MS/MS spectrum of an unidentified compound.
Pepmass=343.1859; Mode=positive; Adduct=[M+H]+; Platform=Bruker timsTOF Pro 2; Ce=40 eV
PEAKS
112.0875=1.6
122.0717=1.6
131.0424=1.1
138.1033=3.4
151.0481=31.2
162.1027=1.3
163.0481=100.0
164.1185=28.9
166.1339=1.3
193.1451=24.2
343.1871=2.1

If [M+H]+ is correct, the neutral compound is 343.1859 - 1.0073 = 342.1786 Da.
10 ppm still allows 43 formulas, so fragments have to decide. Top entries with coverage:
C12H22F4N6O -1.5 ppm, 71%
C10H27N6O5P +1.7 ppm, 70%
C15H21F3N6 +1.9 ppm, 99%
C12H25F3N6S -8.0 ppm, 71%
Formula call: C15H21F3N6 | +1.9 ppm | RDBE 7
Peak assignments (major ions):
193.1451 C10H17N4+, loss of C5H5F3N2
164.1185 C9H14N3+, loss of C6H8F3N3
163.0481 C6H6F3N2+, loss of C9H16N4
151.0481 C5H6F3N2+, loss of C10H16N4
138.1033 C7H12N3+, loss of C8H10F3N3
Annotated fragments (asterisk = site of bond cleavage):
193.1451 *CNC1CCc2nc(C(C)C)nn2C1
164.1185 *C1CCc2nc(C(C)C)nn2C1
163.0481 *Cc1nccn1CC(F)(F)F
151.0481 *c1nccn1CC(F)(F)F
Answer: C15H21F3N6, CC(C)c1nc2n(n1)CC(NCc1nccn1CC(F)(F)F)CC2
